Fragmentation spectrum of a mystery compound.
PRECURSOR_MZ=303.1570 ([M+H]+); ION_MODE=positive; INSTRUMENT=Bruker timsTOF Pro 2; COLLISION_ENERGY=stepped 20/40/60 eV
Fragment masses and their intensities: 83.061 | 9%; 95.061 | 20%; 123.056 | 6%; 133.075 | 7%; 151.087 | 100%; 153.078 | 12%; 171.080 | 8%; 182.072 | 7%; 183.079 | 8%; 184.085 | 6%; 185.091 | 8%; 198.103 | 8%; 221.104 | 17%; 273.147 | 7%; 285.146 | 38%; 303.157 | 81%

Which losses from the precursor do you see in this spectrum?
H2O (water) to 285.146
So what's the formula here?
C14H18N6O2
What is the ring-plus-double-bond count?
9
Resolved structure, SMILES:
C1COC(c2ccnn2C)C1Nc1ccc(C(=O)NC)nn1
